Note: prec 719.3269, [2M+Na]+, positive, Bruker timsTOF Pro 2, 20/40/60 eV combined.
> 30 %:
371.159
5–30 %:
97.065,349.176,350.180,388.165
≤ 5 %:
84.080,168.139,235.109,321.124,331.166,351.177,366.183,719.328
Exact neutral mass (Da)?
348.1685
Molecular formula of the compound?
C18H24N2O5
Main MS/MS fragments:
371.159 C18H24N2NaO5+; 97.065 C6H9O+
Assigned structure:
COC(=O)c1ccc(C(=O)N2CC(C)(C)OC3(CCCOC3)C2)nc1
